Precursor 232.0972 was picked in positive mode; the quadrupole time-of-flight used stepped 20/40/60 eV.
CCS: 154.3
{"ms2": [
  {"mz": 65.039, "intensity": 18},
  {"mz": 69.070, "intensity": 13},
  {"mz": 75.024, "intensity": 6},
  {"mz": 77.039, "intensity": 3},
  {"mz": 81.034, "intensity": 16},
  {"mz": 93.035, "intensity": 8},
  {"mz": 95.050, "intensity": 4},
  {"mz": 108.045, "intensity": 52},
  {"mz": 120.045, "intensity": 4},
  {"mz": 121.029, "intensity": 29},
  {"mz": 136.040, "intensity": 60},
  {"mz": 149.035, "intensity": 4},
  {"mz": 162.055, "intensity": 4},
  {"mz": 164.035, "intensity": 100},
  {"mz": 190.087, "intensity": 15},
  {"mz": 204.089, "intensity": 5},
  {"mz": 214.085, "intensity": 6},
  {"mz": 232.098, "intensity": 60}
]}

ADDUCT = [M+H-CH3OH]+
FORMULA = C14H17NO4
SMILES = COC1(CC(=O)Nc2ccc(C(=O)O)cc2)CCC1
